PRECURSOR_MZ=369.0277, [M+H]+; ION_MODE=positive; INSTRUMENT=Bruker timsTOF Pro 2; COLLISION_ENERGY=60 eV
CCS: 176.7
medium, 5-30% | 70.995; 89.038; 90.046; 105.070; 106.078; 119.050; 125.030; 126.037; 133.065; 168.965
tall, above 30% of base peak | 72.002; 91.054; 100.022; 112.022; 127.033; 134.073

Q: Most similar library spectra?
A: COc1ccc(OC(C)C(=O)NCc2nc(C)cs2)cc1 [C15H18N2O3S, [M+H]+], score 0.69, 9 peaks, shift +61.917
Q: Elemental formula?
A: C15H17BrN2O2S
Q: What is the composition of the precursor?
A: C15H18BrN2O2S+
Q: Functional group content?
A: amide, benzene ring, thiazole, aryl bromide
Q: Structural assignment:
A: n1c(C)csc1CNC(=O)C(C)Oc1ccc(C)cc1Br
